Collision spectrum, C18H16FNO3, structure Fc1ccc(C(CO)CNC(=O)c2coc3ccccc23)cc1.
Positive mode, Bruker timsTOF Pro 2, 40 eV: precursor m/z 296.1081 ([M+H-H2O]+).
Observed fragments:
m/z        INTENSITY  label
89.0389    78         C7H5+
109.0458   41         C7H6F+
115.0549   234
133.0461   94         C9H6F+
135.0605   473        C9H8F+
145.0293   1000       C9H5O2+
CCS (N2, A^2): 164.3
